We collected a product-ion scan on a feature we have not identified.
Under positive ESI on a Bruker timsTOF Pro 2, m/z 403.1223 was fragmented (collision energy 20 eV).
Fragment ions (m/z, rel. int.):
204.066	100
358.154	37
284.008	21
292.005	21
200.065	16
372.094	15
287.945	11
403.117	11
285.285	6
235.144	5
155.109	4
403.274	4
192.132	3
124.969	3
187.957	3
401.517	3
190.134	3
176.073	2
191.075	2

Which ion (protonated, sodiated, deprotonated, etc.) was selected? [M+H]+. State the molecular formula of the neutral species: C21H20ClFN2O3. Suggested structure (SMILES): O=C1CCOc2ccccc2N1CC(=O)N(Cc1c(F)cccc1Cl)C1CC1.
